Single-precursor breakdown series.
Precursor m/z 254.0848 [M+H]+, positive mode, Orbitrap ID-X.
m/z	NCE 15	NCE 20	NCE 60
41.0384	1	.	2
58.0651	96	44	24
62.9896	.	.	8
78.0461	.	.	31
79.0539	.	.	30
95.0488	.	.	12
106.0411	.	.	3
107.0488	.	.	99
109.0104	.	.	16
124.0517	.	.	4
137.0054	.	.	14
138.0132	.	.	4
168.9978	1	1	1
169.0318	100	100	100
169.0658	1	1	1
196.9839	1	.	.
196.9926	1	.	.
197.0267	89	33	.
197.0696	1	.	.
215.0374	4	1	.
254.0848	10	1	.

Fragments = 197.0267 C9H9O3S+, 169.0318 C8H9O2S+, 137.0054 C7H5OS+, 109.0104 C6H5S+, 79.0539 C6H7+, 78.0461 C6H6+, 58.0651 C3H8N+
Formula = C12H15NO3S
Smiles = CS(=O)(=O)c1ccccc1CC(=O)NC1CC1
